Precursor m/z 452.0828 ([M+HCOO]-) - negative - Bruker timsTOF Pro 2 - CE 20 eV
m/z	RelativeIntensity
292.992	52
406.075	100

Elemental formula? C16H23Cl2N3O3S
Any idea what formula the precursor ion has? C17H24Cl2N3O5S-
Name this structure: 4-(2,5-dichlorobenzenesulfonyl)-N-(pentan-3-yl)piperazine-1-carboxamide
Canonical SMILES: CCC(CC)NC(=O)N1CCN(S(=O)(=O)c2cc(Cl)ccc2Cl)CC1
